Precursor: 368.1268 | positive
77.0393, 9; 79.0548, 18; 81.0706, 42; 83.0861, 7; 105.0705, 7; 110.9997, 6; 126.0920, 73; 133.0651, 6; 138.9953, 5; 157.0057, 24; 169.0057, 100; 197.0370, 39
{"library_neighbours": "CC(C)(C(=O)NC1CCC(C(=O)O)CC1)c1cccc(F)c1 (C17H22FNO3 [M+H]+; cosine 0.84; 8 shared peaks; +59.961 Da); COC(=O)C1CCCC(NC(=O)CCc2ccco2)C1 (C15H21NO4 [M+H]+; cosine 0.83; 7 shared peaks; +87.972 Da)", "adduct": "[M+H]+", "formula": "C18H22ClNO5", "precursor_ion": "C18H23ClNO5+", "smiles": "C1(NC(=O)Cc2cc(Cl)c3c(c2)OCCCO3)CCC(C(=O)O)CC1", "name": "4-[2-(9-chloro-3,4-dihydro-2H-1,5-benzodioxepin-7-yl)acetamido]cyclohexane-1-carboxylic acid", "instrument": "Bruker timsTOF Pro 2", "collision_energy": "60 eV", "ccs": "191.4"}
